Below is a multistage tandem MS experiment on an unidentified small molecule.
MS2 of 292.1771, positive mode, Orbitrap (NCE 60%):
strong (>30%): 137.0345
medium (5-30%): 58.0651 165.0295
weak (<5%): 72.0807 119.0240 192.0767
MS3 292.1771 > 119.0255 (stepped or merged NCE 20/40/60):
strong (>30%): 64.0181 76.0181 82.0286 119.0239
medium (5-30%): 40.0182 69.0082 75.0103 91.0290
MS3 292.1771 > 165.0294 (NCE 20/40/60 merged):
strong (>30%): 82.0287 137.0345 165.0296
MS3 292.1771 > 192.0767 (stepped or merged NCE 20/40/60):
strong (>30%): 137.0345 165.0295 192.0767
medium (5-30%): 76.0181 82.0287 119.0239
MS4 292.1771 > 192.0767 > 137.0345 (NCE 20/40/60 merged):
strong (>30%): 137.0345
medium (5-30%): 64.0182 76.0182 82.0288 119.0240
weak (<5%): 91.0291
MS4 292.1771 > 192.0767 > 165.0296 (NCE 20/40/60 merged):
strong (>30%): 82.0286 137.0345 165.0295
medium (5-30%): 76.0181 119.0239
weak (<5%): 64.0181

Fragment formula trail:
C14H22N5O2+ -(C5H12N2)-> C9H10N3O2+ -(C3H5N)-> C6H5N2O2+
Q: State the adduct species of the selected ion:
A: [M+H]+
Q: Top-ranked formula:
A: C14H21N5O2
Q: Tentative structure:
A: CN(C)C(=O)c1cc(NC(=O)N2CC(N(C)C)C2)ccn1
